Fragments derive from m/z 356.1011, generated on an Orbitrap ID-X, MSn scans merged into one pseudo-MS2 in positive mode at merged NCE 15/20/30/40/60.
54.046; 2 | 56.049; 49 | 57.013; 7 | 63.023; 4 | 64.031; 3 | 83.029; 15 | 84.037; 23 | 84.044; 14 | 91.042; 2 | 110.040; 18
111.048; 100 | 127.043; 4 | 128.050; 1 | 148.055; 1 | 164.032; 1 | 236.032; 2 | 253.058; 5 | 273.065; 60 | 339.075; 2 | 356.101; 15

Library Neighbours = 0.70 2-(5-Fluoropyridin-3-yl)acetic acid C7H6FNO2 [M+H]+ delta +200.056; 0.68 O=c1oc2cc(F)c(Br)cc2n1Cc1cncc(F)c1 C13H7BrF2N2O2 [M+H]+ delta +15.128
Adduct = [M+H]+
Neutral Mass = 355.0944
Formula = C16H13F4N3O2
Precursor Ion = C16H14F4N3O2+
Fragments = 273.065 C12H9F4N2O+, 111.048 C6H6FN+, 110.040 C6H5FN+, 83.029 C5H4F+, 56.049 C3H6N+
Groups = amide, primary amine, benzene ring, pyridine, trifluoromethyl, aryl fluoride
Smiles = NC1(C(=O)Nc2ccc(Oc3ccc(C(F)(F)F)cn3)c(F)c2)CC1
